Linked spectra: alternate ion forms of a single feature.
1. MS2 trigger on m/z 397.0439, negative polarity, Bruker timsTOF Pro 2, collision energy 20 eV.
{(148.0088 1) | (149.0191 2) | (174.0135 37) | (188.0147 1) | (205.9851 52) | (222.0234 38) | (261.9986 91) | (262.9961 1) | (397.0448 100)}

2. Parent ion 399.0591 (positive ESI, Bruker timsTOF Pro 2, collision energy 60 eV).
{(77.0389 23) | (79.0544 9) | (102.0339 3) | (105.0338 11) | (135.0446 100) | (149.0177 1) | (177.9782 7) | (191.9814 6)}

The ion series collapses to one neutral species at 398.0512 from 397.0439 as [M-H]-; 398.0518 from 399.0591 as [M+H]+.
{"formula": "C18H14N4O3S2", "fragments": "from the [M+H]+ precursor, 135.0446 C8H7O2+; 105.0338 C7H5O+; 79.0544 C6H7+; 77.0389 C6H5+", "smiles": "O=C(CSc1nnc2sc3ccccc3n12)NCc1ccc2c(c1)OCO2"}
